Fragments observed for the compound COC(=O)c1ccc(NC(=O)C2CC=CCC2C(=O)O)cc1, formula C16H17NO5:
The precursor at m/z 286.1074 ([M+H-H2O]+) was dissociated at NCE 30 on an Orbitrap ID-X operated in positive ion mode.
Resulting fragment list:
- intense: 81.0694 [C6H9+], 178.0496 [C9H8NO3+]
- moderate: 150.0545 [C8H8NO2+], 286.1076 [C16H16NO4+], 79.0538 [C6H7+]
